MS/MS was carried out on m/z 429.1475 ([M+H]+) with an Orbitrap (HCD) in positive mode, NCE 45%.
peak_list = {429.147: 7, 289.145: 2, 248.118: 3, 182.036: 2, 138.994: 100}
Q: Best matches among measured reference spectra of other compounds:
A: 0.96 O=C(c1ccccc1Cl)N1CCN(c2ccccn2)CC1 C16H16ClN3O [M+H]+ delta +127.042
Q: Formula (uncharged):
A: C25H21ClN4O
Q: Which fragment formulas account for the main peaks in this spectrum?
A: 138.994 C7H4ClO+
Q: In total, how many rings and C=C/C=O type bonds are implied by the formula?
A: 17
Q: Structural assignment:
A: O=C(c1ccc(Cl)cc1)N1CCN(c2ccc(-c3ccc4ccccc4c3)nn2)CC1
